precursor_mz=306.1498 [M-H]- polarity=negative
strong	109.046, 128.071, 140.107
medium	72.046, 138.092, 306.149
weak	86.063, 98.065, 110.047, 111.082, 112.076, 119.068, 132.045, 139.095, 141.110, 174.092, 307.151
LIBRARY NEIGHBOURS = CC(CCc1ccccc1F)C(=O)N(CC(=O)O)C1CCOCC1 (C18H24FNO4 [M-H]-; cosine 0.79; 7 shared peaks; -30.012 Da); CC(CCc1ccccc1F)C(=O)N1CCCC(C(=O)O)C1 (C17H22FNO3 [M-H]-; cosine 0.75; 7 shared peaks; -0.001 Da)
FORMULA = C17H22FNO3
GROUPS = carboxylic acid, amide, benzene ring, piperidine, aryl fluoride
SMILES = CC(CCc1ccccc1F)C(=O)N1CCC(C(=O)O)CC1
INSTRUMENT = Bruker timsTOF Pro 2
COLLISION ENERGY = 40 eV
CCS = 177.9
